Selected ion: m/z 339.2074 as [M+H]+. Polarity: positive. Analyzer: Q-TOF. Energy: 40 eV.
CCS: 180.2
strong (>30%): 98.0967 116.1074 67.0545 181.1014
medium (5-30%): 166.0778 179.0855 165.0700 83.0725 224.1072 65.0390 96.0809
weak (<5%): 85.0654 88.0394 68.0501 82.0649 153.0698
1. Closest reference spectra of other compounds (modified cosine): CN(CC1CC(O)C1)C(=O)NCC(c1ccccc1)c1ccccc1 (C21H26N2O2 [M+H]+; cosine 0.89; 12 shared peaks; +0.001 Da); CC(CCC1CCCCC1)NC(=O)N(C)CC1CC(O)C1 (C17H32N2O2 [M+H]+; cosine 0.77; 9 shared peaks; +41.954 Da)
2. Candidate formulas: C14H26N8S (0.0 ppm), C21H26N2O2 (+2.1 ppm), C18H30ClF3 (+3.9 ppm), C16H27ClN6 (+4.6 ppm), C17H32ClFO3 (-6.7 ppm); 31 CHNOPSFCl formulas within 10 ppm
3. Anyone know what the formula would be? C21H26N2O2
4. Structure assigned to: 1-(2-{[1,1'-biphenyl]-3-yl}ethyl)-3-[(3-hydroxycyclobutyl)methyl]-3-methylurea
5. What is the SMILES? C1(CN(C)C(=O)NCCc2cccc(-c3ccccc3)c2)CC(O)C1
